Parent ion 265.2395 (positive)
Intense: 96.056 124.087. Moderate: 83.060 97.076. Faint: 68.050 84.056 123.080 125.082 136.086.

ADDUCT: [M+H]+
FORMULA: C15H28N4
PRECURSOR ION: C15H29N4+
SMILES: CC(C)C(CNCCc1nnc2n1CCC2)C(C)C
INSTRUMENT: Bruker timsTOF Pro 2
COLLISION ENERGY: 60 eV
CCS: 170.1
